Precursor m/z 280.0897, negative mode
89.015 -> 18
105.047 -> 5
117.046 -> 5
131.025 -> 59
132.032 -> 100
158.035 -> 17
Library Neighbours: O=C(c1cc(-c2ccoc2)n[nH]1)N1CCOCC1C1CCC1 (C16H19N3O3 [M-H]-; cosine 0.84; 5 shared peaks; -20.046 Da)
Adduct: [M-H]-
Candidate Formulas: C13H13F2N3O2 (-2.2 ppm), C9H20N3O3PS (+2.4 ppm), C8H16FN5O3S (+4.2 ppm), C8H16F5N3S (-5.5 ppm), C10H17ClFN3O3 (+9.7 ppm); 24 CHNOPSFCl formulas within 10 ppm
Formula: C13H13F2N3O2
Fragments: 158.035 C8H4N3O-, 132.032 C7H4N2O-, 131.025 C7H3N2O-, 117.046 C7H5N2-
Smiles: O=C(c1cc(-c2ccoc2)n[nH]1)N1CC(CC(F)F)C1
Instrument: Bruker timsTOF Pro 2
Collision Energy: 60 eV
Ccs: 176.1
